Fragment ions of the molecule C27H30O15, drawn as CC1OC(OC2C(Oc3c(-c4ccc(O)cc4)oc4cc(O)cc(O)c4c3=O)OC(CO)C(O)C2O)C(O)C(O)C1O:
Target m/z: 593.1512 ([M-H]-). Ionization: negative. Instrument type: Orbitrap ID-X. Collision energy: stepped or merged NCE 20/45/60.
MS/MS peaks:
593.1508[7]; 285.0397[9]; 284.0317[100]; 256.0368[4]; 255.0289[46]; 227.0341[18]; 151.0030[2]
